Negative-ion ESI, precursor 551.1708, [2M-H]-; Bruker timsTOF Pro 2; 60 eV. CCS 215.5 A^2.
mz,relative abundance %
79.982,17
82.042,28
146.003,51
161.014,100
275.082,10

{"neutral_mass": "276.0892", "formula": "C9H16N4O4S", "fragments": "161.014 C3H5N4O2S-, 146.003 C3H4N3O2S-, 82.042 C3H4N3-, 79.982 H2NO2S-", "rdbe": "4", "groups": "carboxylic acid; sulfonamide", "smiles": "CCC(C)C(NS(=O)(=O)c1cnn(C)n1)C(=O)O"}
